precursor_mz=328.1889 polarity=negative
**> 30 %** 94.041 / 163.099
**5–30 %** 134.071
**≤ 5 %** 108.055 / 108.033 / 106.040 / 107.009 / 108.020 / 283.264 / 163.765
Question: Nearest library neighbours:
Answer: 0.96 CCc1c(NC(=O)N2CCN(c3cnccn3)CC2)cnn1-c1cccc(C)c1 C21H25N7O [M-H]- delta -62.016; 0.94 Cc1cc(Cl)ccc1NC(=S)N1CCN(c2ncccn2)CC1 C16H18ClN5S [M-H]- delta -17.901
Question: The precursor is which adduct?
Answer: [M-H]-
Question: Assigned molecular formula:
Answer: C16H23N7O
Question: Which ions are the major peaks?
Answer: 163.099 C8H11N4-; 134.071 C7H8N3-; 94.041 C4H4N3-
Question: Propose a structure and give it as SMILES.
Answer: CC(C)(C)n1cc(NC(=O)N2CCN(c3ncccn3)CC2)cn1
Question: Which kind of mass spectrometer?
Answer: Bruker timsTOF Pro 2
Question: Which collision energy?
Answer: 40 eV
Question: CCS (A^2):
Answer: 194.0
